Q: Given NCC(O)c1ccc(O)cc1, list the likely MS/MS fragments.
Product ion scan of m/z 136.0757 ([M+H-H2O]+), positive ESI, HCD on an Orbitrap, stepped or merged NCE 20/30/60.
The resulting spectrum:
136.0756  323
119.0490  302
118.0650  29
107.0490  148
95.0490  48
91.0540  999
79.0540  25
65.0384  296
